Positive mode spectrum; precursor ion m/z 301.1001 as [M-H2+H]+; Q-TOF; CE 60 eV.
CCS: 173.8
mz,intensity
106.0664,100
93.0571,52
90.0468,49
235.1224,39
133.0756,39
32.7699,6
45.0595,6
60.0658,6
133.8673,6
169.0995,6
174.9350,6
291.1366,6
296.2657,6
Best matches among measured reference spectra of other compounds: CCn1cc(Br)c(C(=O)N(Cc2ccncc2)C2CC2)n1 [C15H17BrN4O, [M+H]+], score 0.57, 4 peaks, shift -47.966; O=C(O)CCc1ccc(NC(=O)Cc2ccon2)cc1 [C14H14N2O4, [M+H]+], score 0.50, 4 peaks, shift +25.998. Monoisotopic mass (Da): 302.1089. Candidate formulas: C16H18N2O2S (-1.4 ppm), C10H24Cl2N4S (-4.6 ppm), C8H19FN4O5S (+8.1 ppm); 49 CHNOPSFCl formulas within 10 ppm. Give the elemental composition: C16H18N2O2S. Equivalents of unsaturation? 9. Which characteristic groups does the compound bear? aniline nitrogen; sulfonamide; benzene ring. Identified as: N-(2,3-dihydro-1H-indol-5-yl)-2,5-dimethylbenzene-1-sulfonamide. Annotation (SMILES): Cc1ccc(C)c(S(=O)(=O)Nc2ccc3c(c2)CCN3)c1.
